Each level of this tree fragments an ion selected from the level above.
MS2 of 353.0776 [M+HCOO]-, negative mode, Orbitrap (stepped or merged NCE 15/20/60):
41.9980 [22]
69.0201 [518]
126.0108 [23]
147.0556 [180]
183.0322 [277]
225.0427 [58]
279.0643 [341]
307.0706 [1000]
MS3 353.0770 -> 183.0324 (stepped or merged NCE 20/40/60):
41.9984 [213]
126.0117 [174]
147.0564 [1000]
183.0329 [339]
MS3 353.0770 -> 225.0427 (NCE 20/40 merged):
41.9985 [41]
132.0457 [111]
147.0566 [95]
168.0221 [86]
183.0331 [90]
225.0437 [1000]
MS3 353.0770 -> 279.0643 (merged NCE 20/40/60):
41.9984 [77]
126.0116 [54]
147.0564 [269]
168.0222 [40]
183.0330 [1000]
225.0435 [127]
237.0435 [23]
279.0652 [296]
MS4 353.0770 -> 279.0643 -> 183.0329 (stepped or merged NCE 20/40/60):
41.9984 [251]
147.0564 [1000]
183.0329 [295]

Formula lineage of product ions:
C13H14ClN6O4- -(C5H6N4O3)-> C8H8ClN2O-
C13H14ClN6O4- -(C3H4N4O2)-> C10H10ClN2O2-
Question: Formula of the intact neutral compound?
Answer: C12H13ClN6O2
Question: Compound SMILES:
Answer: CNC(=O)c1cc(NC(=O)CCn2cnnn2)ccc1Cl
